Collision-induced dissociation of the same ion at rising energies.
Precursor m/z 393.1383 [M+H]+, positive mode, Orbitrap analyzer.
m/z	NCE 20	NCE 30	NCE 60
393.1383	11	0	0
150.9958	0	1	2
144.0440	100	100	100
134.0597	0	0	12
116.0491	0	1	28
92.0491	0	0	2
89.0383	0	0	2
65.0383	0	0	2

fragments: 144.0440 C9H6NO+, 134.0597 C8H8NO+, 116.0491 C8H6N+
formula: C21H20N4O2S
smiles: O=C(c1cc2ccccn2c1)N1CCCC(Cc2nc(-c3ccsc3)no2)C1
